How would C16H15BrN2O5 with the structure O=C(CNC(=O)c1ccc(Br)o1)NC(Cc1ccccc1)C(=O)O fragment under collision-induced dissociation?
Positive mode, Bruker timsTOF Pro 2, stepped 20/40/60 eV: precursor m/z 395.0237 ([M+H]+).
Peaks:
tall: 120.0816 [C8H10N+]; 166.0886 [C9H12NO2+]; 172.9252 [C5H2BrO2+] | medium: 103.0549 [C8H7+]; 120.0778; 166.0932; 201.9463
